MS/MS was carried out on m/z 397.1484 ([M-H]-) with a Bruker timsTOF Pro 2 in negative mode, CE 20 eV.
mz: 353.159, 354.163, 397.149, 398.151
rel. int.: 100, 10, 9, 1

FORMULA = C21H20F2N4O2
SMILES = CCN1CC(=Cc2cn(C)nc2C(F)F)c2nc3ccccc3c(C(=O)O)c2C1
